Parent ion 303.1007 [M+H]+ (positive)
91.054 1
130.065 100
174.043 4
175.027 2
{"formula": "C15H15ClN4O", "fragments": "174.043 C6H9ClN3O+, 130.065 C9H8N+", "smiles": "CCn1cc(Cl)c(C(=O)NCc2cc3ccccc3[nH]2)n1", "instrument": "Orbitrap ID-X", "collision_energy": "20% (normalized)"}
